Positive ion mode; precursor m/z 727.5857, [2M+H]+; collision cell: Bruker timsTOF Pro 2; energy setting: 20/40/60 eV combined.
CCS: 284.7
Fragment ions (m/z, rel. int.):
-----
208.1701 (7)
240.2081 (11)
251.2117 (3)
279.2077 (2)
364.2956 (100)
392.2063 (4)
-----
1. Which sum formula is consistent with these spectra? C21H37N3O2
2. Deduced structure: C(=O)(CC1CCCCC1)N1CC(C)C(CNCC(=O)NCC2CCC2)C1
